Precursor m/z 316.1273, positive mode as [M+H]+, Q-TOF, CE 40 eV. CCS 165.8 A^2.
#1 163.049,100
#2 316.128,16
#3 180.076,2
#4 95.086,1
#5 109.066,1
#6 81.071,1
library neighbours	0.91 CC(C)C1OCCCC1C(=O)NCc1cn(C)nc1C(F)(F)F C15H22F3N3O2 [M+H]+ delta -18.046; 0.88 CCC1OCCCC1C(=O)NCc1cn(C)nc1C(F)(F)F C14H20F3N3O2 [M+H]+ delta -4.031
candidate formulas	C11H26ClN3OS2 (-1.8 ppm), C14H16F3N3O2 (+1.8 ppm), C13H22N3O2PS (+9.5 ppm); 43 CHNOPSFCl formulas within 10 ppm
formula	C14H16F3N3O2
rdbe	7
groups	imide, imidazole, trifluoromethyl
smiles	FC(F)(F)Cn1ccnc1CN1C(=O)CC2(CCCC2)C1=O
